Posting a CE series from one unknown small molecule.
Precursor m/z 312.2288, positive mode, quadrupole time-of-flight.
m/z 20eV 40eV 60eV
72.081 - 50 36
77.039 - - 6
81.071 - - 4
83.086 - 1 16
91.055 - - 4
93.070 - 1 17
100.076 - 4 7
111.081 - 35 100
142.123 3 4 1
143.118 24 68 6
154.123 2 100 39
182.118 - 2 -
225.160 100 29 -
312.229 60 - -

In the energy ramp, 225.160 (C12H21N2O2+) starts as the base peak and 111.081 (C7H11O+) ends as it.
ADDUCT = [M+H]+
FORMULA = C16H29N3O3
SMILES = CC(C)NC(=O)CN(C)CC(=O)N1CCC2(CCCOC2)C1
